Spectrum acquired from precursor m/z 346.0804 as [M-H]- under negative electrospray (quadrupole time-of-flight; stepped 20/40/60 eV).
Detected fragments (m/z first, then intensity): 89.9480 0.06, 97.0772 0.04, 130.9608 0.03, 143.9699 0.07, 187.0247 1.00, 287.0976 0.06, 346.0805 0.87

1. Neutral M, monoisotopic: 347.0875
2. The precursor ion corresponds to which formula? C15H16N5OS2-
3. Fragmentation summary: 143.9699 C3H2N3S2-
4. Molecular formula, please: C15H17N5OS2
5. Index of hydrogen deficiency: 10
6. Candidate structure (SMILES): CC(C)CNc1nnc(SCc2nnc(-c3ccccc3)o2)s1
